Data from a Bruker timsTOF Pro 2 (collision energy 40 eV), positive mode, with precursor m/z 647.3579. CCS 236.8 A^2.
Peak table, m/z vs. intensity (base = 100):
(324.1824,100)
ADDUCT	[2M+H]+
FORMULA	C18H21N5O
PRECURSOR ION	C36H43N10O2+
